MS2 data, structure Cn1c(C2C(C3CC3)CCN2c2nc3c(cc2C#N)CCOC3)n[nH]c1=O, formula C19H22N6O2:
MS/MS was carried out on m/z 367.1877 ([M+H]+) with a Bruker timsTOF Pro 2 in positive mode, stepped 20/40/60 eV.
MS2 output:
up to 5%: m/z 254.129, 238.135, 200.083, 198.100, 159.064, 146.072, 131.061, 93.070, 91.055, 77.039
5 to 30%: m/z 227.106, 226.098, 196.088, 192.114, 180.114, 176.082, 158.072
over 30%: m/z 367.189, 268.145, 188.082
